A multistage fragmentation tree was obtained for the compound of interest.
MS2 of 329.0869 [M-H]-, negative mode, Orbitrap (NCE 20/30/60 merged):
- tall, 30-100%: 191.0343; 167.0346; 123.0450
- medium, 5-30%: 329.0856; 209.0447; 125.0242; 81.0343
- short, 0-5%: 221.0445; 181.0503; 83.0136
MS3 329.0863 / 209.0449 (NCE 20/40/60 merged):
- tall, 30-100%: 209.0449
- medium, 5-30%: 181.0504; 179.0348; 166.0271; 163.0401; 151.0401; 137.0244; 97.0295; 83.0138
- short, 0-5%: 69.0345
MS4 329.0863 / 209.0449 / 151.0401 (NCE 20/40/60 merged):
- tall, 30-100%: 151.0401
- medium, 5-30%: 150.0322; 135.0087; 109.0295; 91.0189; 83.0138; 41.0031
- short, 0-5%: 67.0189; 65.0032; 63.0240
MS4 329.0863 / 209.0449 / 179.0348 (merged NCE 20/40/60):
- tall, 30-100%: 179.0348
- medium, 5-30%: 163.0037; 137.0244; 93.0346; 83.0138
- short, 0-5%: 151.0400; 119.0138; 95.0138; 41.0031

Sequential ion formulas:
C14H17O9-, minus C4H8O4 gives C10H9O5-, minus C2H2O2 gives C8H7O3-
C14H17O9-, minus C4H8O4 gives C10H9O5-, minus CH2O gives C9H7O4-
1. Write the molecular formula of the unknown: C14H18O9
2. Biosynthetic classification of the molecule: Polyketides > Phloroglucinols > Acyl phloroglucinols
3. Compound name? Phloracetophenone 4'-O-glucoside
4. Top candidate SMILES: CC(=O)c1c(O)cc(OC2OC(CO)C(O)C(O)C2O)cc1O
5. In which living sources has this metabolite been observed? Rhododendron ferrugineum, Bursera simaruba
